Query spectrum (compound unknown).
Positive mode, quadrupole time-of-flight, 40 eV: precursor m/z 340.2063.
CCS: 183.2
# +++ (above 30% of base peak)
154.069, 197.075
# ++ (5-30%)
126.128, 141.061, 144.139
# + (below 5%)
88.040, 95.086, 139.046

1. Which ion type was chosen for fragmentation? [M+H]+
2. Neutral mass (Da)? 339.1980
3. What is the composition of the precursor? C17H30N3O2S+
4. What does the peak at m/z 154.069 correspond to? C8H12NS+
5. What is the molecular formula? C17H29N3O2S
6. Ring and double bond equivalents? 5
7. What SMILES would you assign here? CCc1nc(CCNC(=O)N(C)CC2CCCCC2O)sc1C
